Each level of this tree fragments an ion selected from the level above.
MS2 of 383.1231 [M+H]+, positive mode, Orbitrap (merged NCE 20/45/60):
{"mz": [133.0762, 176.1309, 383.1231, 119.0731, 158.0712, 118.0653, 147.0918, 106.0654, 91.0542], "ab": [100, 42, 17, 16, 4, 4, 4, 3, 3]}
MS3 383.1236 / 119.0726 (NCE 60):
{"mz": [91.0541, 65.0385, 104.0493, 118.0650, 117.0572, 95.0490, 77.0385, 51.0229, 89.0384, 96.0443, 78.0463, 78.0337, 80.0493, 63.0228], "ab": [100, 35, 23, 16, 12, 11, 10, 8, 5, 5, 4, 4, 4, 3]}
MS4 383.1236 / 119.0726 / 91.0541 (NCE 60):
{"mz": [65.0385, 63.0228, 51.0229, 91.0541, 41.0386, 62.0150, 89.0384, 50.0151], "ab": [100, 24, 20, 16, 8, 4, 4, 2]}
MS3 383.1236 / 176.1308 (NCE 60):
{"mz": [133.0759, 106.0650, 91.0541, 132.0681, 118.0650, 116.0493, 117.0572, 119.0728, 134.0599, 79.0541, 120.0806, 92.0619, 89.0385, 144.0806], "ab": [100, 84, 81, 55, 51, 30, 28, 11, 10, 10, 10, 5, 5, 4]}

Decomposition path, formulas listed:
C18H21F2N2O3S+, minus C10H12F2NO3S gives C8H9N+, minus CH2N gives C7H7+
C18H21F2N2O3S+, minus C7H5F2O3S gives C11H16N2+
FORMULA	C18H20F2N2O3S
SMILES	CCCN1Cc2cccc(NS(=O)(=O)c3ccccc3OC(F)F)c2C1
